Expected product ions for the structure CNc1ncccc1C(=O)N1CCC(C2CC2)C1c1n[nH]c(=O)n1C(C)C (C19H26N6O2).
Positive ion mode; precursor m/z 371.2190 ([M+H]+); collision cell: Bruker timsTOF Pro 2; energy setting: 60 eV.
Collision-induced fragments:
78.0342	49
80.0499	40
92.0372	6
107.0608	35
108.0448	100
110.0967	3
120.0322	3
135.0555	74
